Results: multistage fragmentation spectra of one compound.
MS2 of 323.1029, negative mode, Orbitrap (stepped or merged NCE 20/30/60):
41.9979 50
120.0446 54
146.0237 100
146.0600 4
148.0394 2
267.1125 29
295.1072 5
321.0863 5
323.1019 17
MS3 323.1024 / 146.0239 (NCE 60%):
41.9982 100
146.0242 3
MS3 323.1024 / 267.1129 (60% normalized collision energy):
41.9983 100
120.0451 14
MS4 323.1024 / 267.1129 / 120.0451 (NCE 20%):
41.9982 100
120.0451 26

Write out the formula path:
C18H15N2O4-, minus C10H11NO2 gives C8H4NO2-
C18H15N2O4-, minus C2O2 gives C16H15N2O2-, minus C9H9NO gives C7H6NO-
1. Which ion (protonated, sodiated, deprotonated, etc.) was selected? [M-H]-
2. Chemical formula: C18H16N2O4
3. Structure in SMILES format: C1(O)c2ccccc2C(=O)N1CCN1C(=O)c2ccccc2C1O
